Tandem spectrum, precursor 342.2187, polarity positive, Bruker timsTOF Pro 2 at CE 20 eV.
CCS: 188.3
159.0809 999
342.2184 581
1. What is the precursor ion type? [M+H]+
2. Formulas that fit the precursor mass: C20H27N3O2 (+3.2 ppm), C14H29F2N3O4 (-3.5 ppm), C15H27F4N3O (+7.0 ppm); 27 CHNOPSFCl formulas within 10 ppm
3. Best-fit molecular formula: C20H27N3O2
4. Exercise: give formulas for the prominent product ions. 159.0809 C11H11O+
5. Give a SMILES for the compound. Cc1cc2cc(CN3CCC(N4CCCNC4=O)CC3)oc2cc1C
6. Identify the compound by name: 1-{1-[(5,6-dimethyl-1-benzofuran-2-yl)methyl]piperidin-4-yl}-1,3-diazinan-2-one
